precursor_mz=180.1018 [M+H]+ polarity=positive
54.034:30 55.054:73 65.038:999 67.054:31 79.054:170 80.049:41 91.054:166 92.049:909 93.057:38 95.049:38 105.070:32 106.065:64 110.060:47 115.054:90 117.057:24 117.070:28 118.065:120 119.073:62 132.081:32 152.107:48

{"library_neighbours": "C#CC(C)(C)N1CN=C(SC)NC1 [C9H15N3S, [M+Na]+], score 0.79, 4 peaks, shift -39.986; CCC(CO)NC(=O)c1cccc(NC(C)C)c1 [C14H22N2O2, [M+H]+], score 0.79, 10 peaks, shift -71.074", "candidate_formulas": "C10H13NO2 (-0.6 ppm), C5H14ClN5 (+4.2 ppm)", "formula": "C10H13NO2", "fragments": "118.065 C8H8N+; 115.054 C9H7+; 92.049 C6H6N+; 91.054 C7H7+; 55.054 C4H7+", "rdbe": "5", "smiles": "c1cc(C(=O)O)ncc1CCCC", "name": "fusaric acid", "instrument": "Orbitrap ID-X", "collision_energy": "60% (normalized)"}
